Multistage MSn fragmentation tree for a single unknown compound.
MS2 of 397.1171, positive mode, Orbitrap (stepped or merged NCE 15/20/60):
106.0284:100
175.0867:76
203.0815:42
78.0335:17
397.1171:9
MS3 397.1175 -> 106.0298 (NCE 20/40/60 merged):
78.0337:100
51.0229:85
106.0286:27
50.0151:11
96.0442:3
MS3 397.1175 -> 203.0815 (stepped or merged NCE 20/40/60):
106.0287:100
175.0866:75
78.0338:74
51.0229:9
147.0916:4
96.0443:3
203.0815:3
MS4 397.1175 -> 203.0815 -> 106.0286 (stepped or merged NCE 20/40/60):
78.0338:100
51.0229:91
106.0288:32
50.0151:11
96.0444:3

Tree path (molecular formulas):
C19H18ClN6O2+ -(C8H7ClN4)-> C11H11N2O2+ -(C5H7NO)-> C6H4NO+
adduct	[M+H]+
formula	C19H17ClN6O2
smiles	c1cnccc1C(=O)N1CCCC1C(=O)Nc1ccn(-c2ncccc2Cl)n1
name	N-[1-(3-chloropyridin-2-yl)-1H-pyrazol-3-yl]-1-(pyridine-4-carbonyl)pyrrolidine-2-carboxamide
